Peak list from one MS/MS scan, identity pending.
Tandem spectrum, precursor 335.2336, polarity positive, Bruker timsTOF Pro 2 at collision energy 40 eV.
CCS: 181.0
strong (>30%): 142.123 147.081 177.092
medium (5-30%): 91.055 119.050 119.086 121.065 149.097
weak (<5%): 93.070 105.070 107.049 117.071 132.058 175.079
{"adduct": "[M+H]+", "neutral_mass": "334.2256", "precursor_ion": "C19H31N2O3+", "fragments": "177.092 C11H13O2+; 147.081 C10H11O+; 142.123 C8H16NO+", "diagnostic_ions": "91.055 = benzyl/tropylium", "formula": "C19H30N2O3", "rdbe": "6", "groups": "alcohol, methoxy, secondary amine, tertiary amine, benzene ring, piperidine", "smiles": "COc1cc2c(cc1CNCC1CCN(CCO)CC1)OC(C)C2", "name": "2-[4-({[(5-methoxy-2-methyl-2,3-dihydro-1-benzofuran-6-yl)methyl]amino}methyl)piperidin-1-yl]ethan-1-ol"}
